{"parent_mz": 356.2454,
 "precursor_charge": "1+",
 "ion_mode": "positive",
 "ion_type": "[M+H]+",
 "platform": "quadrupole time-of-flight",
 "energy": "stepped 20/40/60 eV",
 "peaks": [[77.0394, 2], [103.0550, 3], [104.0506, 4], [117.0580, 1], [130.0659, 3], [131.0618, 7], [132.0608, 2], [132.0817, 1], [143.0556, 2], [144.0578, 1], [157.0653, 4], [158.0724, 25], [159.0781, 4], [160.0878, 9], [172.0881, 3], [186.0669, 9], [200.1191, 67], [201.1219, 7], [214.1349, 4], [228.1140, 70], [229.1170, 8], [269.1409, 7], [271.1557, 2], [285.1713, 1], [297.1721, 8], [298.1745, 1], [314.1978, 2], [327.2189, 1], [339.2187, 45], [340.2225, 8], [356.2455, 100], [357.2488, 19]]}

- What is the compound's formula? C20H29N5O
- Any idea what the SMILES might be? C1(c2cc(C(=O)N3CCCC(C(C)N)C3)c3cnn(C(C)C)c3n2)CC1
